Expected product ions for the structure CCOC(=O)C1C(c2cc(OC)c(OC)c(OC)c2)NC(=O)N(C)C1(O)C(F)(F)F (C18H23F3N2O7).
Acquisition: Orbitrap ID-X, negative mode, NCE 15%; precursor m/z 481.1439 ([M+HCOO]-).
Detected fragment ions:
DOMINANT [over 30%]: m/z 365.133 [C15H20F3N2O5-]
INTERMEDIATE [5 to 30%]: m/z 41.998 [CNO-], 113.024, 183.026, 435.136 [C18H22F3N2O7-]
MINOR [up to 5%]: m/z 126.016, 319.091 [C13H14F3N2O4-]
